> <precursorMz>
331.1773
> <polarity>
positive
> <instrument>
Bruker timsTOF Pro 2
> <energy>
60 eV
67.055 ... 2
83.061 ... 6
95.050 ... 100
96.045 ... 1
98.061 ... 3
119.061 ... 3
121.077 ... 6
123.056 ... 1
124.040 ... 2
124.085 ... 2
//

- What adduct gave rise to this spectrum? [M+H]+
- State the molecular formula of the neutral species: C17H22N4O3
- Enter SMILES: Cc1ccc(CN(C)C(=O)C2CC(=O)N(C)C2c2nccn2C)o1
